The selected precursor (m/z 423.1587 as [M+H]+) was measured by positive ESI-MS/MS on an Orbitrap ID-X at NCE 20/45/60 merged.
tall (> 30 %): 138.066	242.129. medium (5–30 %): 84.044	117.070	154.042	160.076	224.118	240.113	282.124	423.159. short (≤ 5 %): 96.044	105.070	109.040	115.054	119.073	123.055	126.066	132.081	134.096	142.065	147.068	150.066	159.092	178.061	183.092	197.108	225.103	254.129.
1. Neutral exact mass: 422.1510
2. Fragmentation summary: 282.124 C16H16N3O2+, 242.129 C14H16N3O+, 224.118 C14H14N3+, 138.066 C6H8N3O+, 117.070 C9H9+
3. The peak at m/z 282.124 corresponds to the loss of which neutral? C7H8ClN
4. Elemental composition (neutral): C23H23ClN4O2
5. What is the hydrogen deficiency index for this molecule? 14
6. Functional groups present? amide, benzene ring, pyrimidine, aryl chloride
7. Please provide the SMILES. c1(Cl)cc(C)ccc1NC(=O)COc1cc(C)nc(N2CCc3ccccc3C2)n1
